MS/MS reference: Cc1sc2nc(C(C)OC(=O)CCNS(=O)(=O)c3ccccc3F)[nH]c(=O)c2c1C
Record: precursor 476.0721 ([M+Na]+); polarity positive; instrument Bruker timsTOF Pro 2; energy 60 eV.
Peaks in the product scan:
- Large: 154.030; 154.036; 155.039; 207.059
- Medium: 112.044; 184.090; 309.024
CCS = 206.6
